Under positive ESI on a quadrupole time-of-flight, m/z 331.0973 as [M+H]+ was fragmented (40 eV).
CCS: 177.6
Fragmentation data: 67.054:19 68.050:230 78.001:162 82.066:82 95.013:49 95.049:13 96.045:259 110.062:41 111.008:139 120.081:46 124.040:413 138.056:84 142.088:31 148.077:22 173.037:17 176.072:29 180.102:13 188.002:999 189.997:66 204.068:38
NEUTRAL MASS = 330.0886
FORMULA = C13H18N2O6S
SMILES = CNS(=O)(=O)c1ccc(C(=O)N2CC(C)C(C(=O)OC)C2)o1
NAME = methyl (3S,4S)-4-methyl-1-[5-(methylsulfamoyl)furan-2-carbonyl]pyrrolidine-3-carboxylate
